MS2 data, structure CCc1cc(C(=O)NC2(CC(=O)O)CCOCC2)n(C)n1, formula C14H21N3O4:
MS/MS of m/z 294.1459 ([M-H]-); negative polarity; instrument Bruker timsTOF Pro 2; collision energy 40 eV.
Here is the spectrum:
BIG PEAKS, > 30 % | 152.0836 [C7H10N3O-]; 204.1140 [C11H14N3O-]
MID-SIZE PEAKS, 5–30 % | 109.0761 [C6H9N2-]; 111.0456 [C6H7O2-]
SMALL PEAKS, ≤ 5 % | 95.0624 [C5H7N2-]; 141.0531; 151.0866
CCS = 176.2
